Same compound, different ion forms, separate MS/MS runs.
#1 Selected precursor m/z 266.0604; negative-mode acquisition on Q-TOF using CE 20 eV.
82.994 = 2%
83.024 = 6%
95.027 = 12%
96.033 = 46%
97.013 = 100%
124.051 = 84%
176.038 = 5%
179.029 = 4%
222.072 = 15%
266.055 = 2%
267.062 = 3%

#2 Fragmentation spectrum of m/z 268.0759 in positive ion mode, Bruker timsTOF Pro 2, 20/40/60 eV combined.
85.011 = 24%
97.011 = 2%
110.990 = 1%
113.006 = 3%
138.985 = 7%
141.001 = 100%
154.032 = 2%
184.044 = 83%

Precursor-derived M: 267.0677 from 266.0604 as [M-H]-, 267.0686 from 268.0759 as [M+H]+.
Formula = C11H13N3O3S
Fragments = from the [M+H]+ precursor, 184.044 C8H10NO2S+; 141.001 C6H5O2S+; 138.985 C6H3O2S+; 113.006 C5H5OS+; 85.011 C4H5S+
Smiles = Cc1noc(CN(C)Cc2ccsc2C(=O)O)n1
